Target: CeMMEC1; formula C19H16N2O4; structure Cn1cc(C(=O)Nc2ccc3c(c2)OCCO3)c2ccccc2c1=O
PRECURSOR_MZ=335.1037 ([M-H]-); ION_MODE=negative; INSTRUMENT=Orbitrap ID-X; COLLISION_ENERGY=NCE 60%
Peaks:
mz,intensity,formula
279.0762,388,C16H11N2O3-
278.0686,284,C16H10N2O3-
264.0532,999,C15H8N2O3-
263.0451,925,C15H7N2O3-
251.0816,894,C15H11N2O2-
248.0581,302,C15H8N2O2-
158.0605,253,C10H8NO-
149.0114,223,C7H3NO3-
130.0657,577,C9H8N-
101.0392,235,C8H5-
69.0341,235,
41.9981,540,CNO-
